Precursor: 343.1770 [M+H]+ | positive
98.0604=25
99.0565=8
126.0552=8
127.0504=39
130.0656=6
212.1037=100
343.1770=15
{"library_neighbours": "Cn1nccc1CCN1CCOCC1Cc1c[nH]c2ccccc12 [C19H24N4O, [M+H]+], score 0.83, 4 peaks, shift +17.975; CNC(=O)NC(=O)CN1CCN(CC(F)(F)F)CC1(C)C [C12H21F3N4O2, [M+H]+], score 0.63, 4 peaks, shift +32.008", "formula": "C18H22N4O3", "rdbe": "10", "smiles": "O=C(CN1CCOCC1Cc1c[nH]c2ccccc12)N1CCNC1=O", "instrument": "Bruker timsTOF Pro 2", "collision_energy": "20/40/60 eV combined", "ccs": "172.2"}
